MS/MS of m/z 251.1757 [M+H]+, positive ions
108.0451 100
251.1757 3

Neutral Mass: 250.1681
Candidate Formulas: C14H22N2O2 (+1.2 ppm), C7H22N8S (-1.6 ppm), C12H27O3P (-5.4 ppm), C7H19FN8O (+7.3 ppm); 7 CHNOPSFCl formulas within 10 ppm
Formula: C14H22N2O2
Name: 2-methyl-N-[1-(oxan-4-yl)propyl]-1H-pyrrole-3-carboxamide
Smiles: Cc1[nH]ccc1C(=O)NC(CC)C1CCOCC1
Instrument: Bruker timsTOF Pro 2
Collision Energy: 20 eV
Ccs: 157.7
